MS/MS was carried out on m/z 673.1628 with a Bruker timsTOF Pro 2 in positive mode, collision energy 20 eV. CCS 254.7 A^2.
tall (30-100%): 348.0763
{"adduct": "[2M+Na]+", "formula": "C17H12FN3O3", "precursor_ion": "C34H24F2N6NaO6+"}
